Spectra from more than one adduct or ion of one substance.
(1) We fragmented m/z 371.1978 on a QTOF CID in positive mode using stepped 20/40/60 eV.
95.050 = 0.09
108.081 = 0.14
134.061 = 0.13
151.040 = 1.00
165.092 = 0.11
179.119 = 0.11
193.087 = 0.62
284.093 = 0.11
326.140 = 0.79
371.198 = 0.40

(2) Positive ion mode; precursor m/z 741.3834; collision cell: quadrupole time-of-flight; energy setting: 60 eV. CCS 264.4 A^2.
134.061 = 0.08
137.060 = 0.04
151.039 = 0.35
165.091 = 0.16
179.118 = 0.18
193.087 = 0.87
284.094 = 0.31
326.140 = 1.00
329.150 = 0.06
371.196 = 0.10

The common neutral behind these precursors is 370.1905 from 371.1978 as [M+H]+; 370.1881 from 741.3834 as [2M+H]+.
formula: C21H26N2O4
fragments: from the [2M+H]+ precursor, 326.140 C19H20NO4+; 284.094 C16H14NO4+; 193.087 C11H13O3+; 179.118 C10H15N2O+; 151.039 C8H7O3+
smiles: c1(OC)ccc(C(=O)Nc2cc(C(=O)NCC)ccc2C)c(OCCC)c1
